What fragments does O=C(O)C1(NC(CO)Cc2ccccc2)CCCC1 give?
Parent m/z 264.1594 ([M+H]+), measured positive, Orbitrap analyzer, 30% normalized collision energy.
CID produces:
|Ion m/z|intensity|
|---:|---:|
|84.0804|554|
|91.0538|713|
|117.0695|560|
|130.0859|143|
|218.1539|999|
|264.1595|114|
